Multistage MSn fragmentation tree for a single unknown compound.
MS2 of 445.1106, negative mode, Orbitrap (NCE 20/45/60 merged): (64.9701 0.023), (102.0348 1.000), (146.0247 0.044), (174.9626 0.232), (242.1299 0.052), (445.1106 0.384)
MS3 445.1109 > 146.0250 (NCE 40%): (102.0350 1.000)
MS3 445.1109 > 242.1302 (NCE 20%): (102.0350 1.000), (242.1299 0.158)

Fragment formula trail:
C21H22ClN4O3S- -(C7H6ClNO2S)-> C14H16N3O-
adduct	[M-H]-
formula	C21H23ClN4O3S
smiles	c1ccc2c(CNS(=O)(=O)c3cccc(Cl)c3)nn(CCN3CCCC3)c(=O)c2c1
